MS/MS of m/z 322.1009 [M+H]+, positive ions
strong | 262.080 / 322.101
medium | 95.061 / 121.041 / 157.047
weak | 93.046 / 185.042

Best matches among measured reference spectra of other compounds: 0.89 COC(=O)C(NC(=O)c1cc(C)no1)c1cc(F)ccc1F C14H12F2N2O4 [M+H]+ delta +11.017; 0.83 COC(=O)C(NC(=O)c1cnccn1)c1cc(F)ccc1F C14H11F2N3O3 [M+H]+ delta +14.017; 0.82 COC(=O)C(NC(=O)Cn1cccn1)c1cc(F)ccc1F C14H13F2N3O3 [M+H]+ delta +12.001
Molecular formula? C15H13F2N3O3
What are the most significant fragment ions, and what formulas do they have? 262.080 C13H10F2N3O+, 185.042 C9H7F2O2+, 157.047 C8H7F2O+
Total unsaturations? 10
Connectivity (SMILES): COC(=O)C(NC(=O)c1cnc(C)cn1)c1cc(F)ccc1F
Instrument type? Bruker timsTOF Pro 2
Energy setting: 20 eV
Collision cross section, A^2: 169.5
